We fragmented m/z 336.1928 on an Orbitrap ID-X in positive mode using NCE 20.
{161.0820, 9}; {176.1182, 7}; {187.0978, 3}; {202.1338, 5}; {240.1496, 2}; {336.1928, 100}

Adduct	[M+H]+
Neutral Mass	335.1858
Formula	C18H21N7
Smiles	c1nc(C2CCC2)cc(N2CCN(c3ncnc4cc[nH]c34)CC2)n1
